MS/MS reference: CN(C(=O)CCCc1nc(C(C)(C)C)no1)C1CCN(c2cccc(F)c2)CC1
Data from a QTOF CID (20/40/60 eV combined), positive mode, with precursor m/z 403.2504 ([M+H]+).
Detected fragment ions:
122.041		54 C7H5FN+
124.056		78 C7H7FN+
136.056		25 C8H7FN+
150.072		95 C9H9FN+
176.088		24 C11H11FN+
178.104		863 C11H13FN+
403.252		999 C22H32FN4O2+
Collision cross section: 194.7
